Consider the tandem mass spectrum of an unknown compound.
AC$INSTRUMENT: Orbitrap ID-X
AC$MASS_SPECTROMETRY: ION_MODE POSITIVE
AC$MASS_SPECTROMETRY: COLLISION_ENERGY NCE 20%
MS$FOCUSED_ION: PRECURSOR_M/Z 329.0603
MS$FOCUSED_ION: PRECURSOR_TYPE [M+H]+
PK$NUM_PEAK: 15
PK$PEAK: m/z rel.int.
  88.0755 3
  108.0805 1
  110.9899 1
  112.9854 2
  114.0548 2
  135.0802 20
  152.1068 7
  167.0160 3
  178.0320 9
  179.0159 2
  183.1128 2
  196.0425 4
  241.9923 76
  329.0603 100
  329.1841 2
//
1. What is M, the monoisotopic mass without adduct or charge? 328.0535
2. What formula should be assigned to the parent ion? C12H18BrN4O2+
3. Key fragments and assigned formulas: 241.9923 C8H9BrN3O+, 152.1068 C9H14NO+, 88.0755 C4H10NO+
4. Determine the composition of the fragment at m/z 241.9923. C8H9BrN3O+
5. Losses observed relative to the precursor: C4H9NO (morpholine) to 241.9923
6. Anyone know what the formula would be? C12H17BrN4O2
7. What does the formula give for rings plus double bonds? 6
8. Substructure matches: urea, morpholine, pyrazole, aryl bromide
9. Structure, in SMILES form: O=C(N1CCOCC1)N1CC(Cn2cc(Br)cn2)C1
